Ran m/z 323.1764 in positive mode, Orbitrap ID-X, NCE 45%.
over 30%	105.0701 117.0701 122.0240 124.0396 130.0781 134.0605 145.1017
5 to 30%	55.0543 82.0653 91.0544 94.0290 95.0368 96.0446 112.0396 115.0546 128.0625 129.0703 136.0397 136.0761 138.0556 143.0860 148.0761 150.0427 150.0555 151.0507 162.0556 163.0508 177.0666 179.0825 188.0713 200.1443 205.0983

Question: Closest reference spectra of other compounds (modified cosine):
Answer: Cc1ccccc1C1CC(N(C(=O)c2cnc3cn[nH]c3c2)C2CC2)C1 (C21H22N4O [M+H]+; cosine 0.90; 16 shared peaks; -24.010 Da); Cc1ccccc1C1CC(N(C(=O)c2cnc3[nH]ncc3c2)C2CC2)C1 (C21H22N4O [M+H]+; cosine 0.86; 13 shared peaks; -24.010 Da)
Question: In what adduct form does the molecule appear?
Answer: [M+H]+
Question: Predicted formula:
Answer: C20H22N2O2
Question: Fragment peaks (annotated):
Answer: 145.1017 C11H13+; 124.0396 C6H6NO2+; 122.0240 C6H4NO2+
Question: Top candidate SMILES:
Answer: Cc1ccccc1C1CC(N(C(=O)c2cncc(O)c2)C2CC2)C1
Question: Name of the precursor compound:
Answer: N-cyclopropyl-5-hydroxy-N-[3-(2-methylphenyl)cyclobutyl]pyridine-3-carboxamide
